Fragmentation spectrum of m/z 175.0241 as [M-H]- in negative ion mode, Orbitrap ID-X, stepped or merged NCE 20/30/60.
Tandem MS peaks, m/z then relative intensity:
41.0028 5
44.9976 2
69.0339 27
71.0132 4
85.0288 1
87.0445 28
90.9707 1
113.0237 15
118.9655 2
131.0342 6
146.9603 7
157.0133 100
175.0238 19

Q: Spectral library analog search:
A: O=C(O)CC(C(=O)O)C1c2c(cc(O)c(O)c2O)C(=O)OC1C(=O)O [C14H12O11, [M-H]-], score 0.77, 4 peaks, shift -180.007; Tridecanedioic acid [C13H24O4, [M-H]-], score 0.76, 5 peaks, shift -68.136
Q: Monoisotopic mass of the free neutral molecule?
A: 176.0321
Q: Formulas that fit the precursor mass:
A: C5H3F3N4 (+2.2 ppm), C7H9FO2S (+3.7 ppm), C6H8O6 (-4.0 ppm)
Q: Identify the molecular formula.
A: C6H8O6
Q: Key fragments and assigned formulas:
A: 157.0133 C6H5O5-, 131.0342 C5H7O4-, 113.0237 C5H5O3-, 87.0445 C4H7O2-, 69.0339 C4H5O-
Q: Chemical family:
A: Organic acids and derivatives / Carboxylic acids and derivatives
Q: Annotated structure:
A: O=C(O)CC(CC(=O)O)C(=O)O
Q: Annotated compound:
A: Tricarballylic acid
